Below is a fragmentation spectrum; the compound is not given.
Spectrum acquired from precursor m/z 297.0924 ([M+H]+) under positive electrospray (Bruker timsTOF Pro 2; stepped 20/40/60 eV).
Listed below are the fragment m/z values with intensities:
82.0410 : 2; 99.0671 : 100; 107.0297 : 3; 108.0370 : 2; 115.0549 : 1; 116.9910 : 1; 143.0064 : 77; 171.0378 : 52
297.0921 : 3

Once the [M+H]+ adduct is accounted for, M = 297.0924 - 1.0073 = 296.0851 Da.
Of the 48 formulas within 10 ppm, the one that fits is C13H14ClFN4O (+3.7 ppm, RDBE 8).
Annotated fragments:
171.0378 C9H9ClF+, loss of C4H6N4O
99.0671 C3H7N4+, loss of C10H8ClFO
Fragment-to-structure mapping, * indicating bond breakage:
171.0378 *C(C)(C)c1ccc(Cl)cc1F
99.0671 *Nc1n[nH]c(C)n1
The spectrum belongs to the C13H14ClFN4O compound Cc1nc(NC(=O)C(C)(C)c2ccc(Cl)cc2F)n[nH]1.
